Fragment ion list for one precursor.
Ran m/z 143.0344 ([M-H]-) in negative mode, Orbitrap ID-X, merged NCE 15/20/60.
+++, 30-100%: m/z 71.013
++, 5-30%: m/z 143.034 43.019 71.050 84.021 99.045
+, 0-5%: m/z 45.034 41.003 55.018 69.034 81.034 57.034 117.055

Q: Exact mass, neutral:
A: 144.0423
Q: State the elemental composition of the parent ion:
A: C6H7O4-
Q: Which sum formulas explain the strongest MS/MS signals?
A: 99.045 C5H7O2-, 84.021 C4H4O2-, 71.050 C4H7O-, 71.013 C3H3O2-, 55.018 C3H3O-, 45.034 C2H5O-, 43.019 C2H3O-, 41.003 C2HO-
Q: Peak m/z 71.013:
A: C3H3O2-
Q: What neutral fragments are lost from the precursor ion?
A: CO2 (carbon dioxide) to 99.045
Q: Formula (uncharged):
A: C6H8O4
Q: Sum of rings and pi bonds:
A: 3
Q: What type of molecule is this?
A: Fatty Acyls / Fatty acid esters
Q: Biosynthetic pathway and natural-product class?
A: Fatty acids / Fatty esters
Q: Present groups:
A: carboxylic acid, ester
Q: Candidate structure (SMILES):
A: CCOC(=O)C=CC(=O)O
Q: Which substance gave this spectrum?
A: Monoethyl
Q: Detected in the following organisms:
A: Vaccinium macrocarpon
